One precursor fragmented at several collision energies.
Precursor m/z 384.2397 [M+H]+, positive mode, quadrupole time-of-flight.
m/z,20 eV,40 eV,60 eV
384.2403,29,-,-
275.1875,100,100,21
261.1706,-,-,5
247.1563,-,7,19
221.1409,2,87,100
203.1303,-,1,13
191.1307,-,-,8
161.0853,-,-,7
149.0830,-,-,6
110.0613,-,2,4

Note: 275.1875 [C15H23N4O+] is the top peak at low CE, replaced by 221.1409 [C11H17N4O+] once the energy is high.
List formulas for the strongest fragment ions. 275.1875 C15H23N4O+, 247.1563 C13H19N4O+, 221.1409 C11H17N4O+, 203.1303 C11H15N4+. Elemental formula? C21H29N5O2. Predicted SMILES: Cc1cnccc1OC1CCN(c2cc(N3CCCC(CO)C3)ncn2)CC1.
